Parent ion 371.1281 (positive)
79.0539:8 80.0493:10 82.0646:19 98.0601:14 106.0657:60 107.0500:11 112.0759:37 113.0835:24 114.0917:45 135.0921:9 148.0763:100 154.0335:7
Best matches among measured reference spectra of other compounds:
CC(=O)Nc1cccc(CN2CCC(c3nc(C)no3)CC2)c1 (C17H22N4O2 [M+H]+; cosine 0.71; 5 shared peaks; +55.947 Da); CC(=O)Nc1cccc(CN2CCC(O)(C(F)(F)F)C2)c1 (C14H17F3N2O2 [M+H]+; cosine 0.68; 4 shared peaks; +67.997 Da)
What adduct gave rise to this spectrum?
[M+H]+
Predicted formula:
C16H22N2O6S
Formula, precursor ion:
C16H23N2O6S+
What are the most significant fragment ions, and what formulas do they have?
148.0763 C9H10NO+, 114.0917 C6H12NO+, 113.0835 C6H11NO+, 112.0759 C6H10NO+, 107.0500 C7H7O+, 106.0657 C7H8N+, 98.0601 C5H8NO+, 82.0646 C5H8N+
Determine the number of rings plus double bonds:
7
Which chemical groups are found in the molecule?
carboxylic acid; amide; methoxy; sulfonamide; benzene ring; pyrrolidine
Molecular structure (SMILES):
COCC1(C(=O)O)CCCN1S(=O)(=O)c1cc(NC(C)=O)ccc1C
Can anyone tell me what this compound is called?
1-(5-acetamido-2-methylbenzenesulfonyl)-2-(methoxymethyl)pyrrolidine-2-carboxylic acid
Instrument:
Bruker timsTOF Pro 2
Collision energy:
40 eV
Collision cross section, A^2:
176.6
